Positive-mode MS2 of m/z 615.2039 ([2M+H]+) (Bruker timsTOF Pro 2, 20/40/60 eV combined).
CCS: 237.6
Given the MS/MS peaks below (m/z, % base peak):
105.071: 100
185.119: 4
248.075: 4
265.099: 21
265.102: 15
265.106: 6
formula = C14H17N3O3S
smiles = Cc1ccc(CNS(=O)(=O)c2cc(C(N)=O)n(C)c2)cc1
name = 1-methyl-4-{[(4-methylphenyl)methyl]sulfamoyl}-1H-pyrrole-2-carboxamide
